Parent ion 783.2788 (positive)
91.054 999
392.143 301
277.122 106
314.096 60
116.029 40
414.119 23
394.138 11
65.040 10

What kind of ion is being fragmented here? [2M+H]+
Exact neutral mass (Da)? 391.1354
Provide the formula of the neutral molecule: C22H21N3O2S
Do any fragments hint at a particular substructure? 91.054 = benzyl/tropylium
Count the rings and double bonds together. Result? 14
Molecular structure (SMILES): Cc1cc2oc(=O)cc(CSc3nnc(C)n3Cc3ccccc3)c2cc1C
Instrument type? Bruker timsTOF Pro 2
Collision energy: 60 eV
Collision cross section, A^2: 276.5
